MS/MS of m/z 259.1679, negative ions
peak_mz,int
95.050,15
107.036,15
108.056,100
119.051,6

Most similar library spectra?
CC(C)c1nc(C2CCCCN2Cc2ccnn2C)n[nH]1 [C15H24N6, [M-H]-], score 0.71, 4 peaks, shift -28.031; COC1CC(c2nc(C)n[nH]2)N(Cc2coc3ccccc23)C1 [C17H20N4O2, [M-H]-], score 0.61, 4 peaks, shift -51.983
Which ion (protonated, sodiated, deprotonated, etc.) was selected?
[M-H]-
Formula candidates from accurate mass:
C15H23F3 (0.0 ppm), C13H20N6 (+0.9 ppm), C10H21FN6O (-3.5 ppm), C12H25ClN4 (-6.1 ppm), C17H24O2 (-9.4 ppm); 6 CHNOPSFCl formulas within 10 ppm
Identify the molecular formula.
C13H20N6
Top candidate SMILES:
Cc1nc(C2CCCCN2Cc2ccnn2C)n[nH]1
Instrument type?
Bruker timsTOF Pro 2
CE:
60 eV
CCS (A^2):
176.3
